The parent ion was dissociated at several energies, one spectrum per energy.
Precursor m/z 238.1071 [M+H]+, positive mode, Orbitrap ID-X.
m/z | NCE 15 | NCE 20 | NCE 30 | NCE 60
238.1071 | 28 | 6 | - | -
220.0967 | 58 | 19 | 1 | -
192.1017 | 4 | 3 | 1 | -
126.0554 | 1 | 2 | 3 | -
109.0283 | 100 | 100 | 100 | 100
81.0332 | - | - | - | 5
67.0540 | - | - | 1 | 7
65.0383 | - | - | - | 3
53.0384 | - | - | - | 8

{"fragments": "220.0967 C12H14NO3+, 109.0283 C6H5O2+", "formula": "C12H15NO4", "smiles": "Cc1ccoc1C(=O)NC1CCC(C(=O)O)C1"}
